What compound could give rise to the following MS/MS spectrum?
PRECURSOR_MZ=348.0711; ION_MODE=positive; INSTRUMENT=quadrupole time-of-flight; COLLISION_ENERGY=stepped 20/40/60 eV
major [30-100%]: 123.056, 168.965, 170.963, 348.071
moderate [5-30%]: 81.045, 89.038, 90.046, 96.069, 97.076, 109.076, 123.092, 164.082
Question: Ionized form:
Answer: [M+H]+
Question: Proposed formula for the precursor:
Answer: C16H19BrN3O+
Question: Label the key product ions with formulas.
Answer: 168.965 C7H6Br+; 164.082 C8H10N3O+; 123.056 C6H7N2O+; 90.046 C7H6+; 81.045 C4H5N2+
Question: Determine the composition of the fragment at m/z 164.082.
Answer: C8H10N3O+
Question: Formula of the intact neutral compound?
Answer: C16H18BrN3O
Question: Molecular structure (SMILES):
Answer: Cc1cc(C(=O)N(Cc2cccc(Br)c2)C2CC2)n(C)n1
